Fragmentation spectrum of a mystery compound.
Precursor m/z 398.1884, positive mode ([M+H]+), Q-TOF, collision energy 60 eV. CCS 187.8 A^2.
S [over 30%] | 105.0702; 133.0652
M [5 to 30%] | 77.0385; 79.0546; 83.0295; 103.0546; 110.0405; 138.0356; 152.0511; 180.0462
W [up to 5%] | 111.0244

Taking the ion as [M+H]+, the neutral mass is 398.1884 - 1.0073 = 397.1811 Da.
Accurate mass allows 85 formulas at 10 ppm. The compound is C22H24FN3O3 (+2.4 ppm, 12 rings plus double bonds).
Annotated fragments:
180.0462 C9H7FNO2+, loss of C13H18N2O
133.0652 C9H9O+, loss of C13H16FN3O2
110.0405 C6H5FN+, loss of C16H20N2O3
105.0702 C8H9+, loss of C14H16FN3O3
103.0546 C8H7+, loss of C14H18FN3O3
79.0546 C6H7+, loss of C16H18FN3O3
77.0385 C6H5+, loss of C16H20FN3O3; phenyl
Hit: N-{3-[4-(4-ethylbenzoyl)piperazine-1-carbonyl]-4-fluorophenyl}acetamide, C22H24FN3O3, CCc1ccc(C(=O)N2CCN(C(=O)c3cc(NC(C)=O)ccc3F)CC2)cc1
